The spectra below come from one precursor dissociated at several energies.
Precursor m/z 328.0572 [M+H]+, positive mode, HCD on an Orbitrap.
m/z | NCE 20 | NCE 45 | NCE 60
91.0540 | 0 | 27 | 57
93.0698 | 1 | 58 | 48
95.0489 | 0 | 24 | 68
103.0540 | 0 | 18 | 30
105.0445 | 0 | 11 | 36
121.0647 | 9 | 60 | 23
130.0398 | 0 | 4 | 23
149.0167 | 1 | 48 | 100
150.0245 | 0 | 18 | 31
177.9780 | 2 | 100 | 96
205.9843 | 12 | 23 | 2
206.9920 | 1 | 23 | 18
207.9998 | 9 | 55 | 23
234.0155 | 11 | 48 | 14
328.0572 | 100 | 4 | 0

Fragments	234.0155 C10H8N3S2+, 207.9998 C8H6N3S2+, 206.9920 C8H5N3S2+, 205.9843 C8H4N3S2+, 121.0647 C8H9O+, 103.0540 C8H7+, 95.0489 C6H7O+, 93.0698 C7H9+
Formula	C16H13N3OS2
Smiles	c1cccc2sc3nnc(SCCOc4ccccc4)n3c12
